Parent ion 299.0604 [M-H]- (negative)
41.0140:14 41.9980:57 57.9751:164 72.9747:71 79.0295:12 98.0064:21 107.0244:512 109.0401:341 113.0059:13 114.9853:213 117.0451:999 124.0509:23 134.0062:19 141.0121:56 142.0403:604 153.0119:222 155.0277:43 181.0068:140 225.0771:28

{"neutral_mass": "300.0681", "formula": "C14H12N4O2S", "fragments": "153.0119 C6H5N2OS-; 117.0451 C7H5N2-; 109.0401 C5H5N2O-; 107.0244 C5H3N2O-; 57.9751 CNS-", "smiles": "Cc1cc(=O)nc(SCC(=O)Nc2ccccc2C#N)[nH]1", "instrument": "Orbitrap ID-X", "collision_energy": "60% (normalized)"}
